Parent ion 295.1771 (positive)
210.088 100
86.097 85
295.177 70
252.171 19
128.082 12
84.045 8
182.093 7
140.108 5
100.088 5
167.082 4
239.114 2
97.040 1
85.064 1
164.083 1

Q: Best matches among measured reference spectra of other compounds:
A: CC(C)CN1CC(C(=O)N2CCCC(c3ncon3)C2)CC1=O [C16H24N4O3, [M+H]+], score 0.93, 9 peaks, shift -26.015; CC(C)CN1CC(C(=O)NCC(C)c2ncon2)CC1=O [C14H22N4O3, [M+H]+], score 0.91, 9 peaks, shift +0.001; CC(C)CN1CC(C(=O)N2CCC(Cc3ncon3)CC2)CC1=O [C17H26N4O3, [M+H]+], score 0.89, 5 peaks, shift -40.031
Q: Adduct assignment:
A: [M+H]+
Q: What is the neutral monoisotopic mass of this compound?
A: 294.1692
Q: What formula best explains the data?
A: C14H22N4O3
Q: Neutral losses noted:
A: CHNO (isocyanic acid) to 252.171
Q: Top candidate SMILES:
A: C(Cc1ncon1)N(C)C(=O)C1CC(=O)N(CC(C)C)C1
Q: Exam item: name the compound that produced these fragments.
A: N-methyl-1-(2-methylpropyl)-N-[2-(1,2,4-oxadiazol-3-yl)ethyl]-5-oxopyrrolidine-3-carboxamide
Q: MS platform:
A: Bruker timsTOF Pro 2
Q: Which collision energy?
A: 20/40/60 eV combined
Q: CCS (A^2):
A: 164.6
